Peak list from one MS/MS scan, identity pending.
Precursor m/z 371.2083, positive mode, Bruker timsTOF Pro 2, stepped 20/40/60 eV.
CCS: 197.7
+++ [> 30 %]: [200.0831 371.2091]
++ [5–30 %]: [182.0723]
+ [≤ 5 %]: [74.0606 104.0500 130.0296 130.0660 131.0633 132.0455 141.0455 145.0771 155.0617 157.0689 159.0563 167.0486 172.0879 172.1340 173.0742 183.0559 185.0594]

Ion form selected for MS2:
[M+H]+
Elemental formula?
C20H26N4O3
Structure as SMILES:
Cn1cc(NC(=O)N2CCOC3(CCOCC3)CC2)c(-c2ccccc2)n1
